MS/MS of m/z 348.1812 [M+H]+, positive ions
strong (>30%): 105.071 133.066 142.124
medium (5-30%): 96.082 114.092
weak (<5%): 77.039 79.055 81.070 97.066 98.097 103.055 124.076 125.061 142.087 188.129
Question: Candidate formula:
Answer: C19H25NO5
Question: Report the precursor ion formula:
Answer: C19H26NO5+
Question: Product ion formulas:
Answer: 142.124 C8H16NO+; 133.066 C9H9O+; 105.071 C8H9+
Question: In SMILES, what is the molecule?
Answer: C1(C(=O)NC2(C(=O)O)CC(OCC)C2(C)C)CCOc2ccccc21
Question: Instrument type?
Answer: Bruker timsTOF Pro 2
Question: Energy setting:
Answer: 40 eV
Question: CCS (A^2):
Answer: 176.7
